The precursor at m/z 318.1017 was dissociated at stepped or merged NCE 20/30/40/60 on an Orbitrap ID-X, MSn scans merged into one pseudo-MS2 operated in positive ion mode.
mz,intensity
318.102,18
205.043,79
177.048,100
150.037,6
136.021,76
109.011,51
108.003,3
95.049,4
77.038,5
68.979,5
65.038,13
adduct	[M+H]+
neutral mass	317.0946
candidate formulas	C10H20FNO7S (-0.1 ppm), C14H15N5O2S (-0.7 ppm), C12H9F2N9 (-1.5 ppm), C13H19NO6S (+3.5 ppm), C11H21F2NO3S2 (+4.2 ppm); 27 CHNOPSFCl formulas within 5 ppm
formula	C14H15N5O2S
fragments	205.043 C10H9N2OS+; 177.048 C9H9N2S+; 136.021 C7H6NS+; 77.038 C6H5+
smiles	Cc1noc(CNC(=O)CN(C)c2nc3ccccc3s2)n1
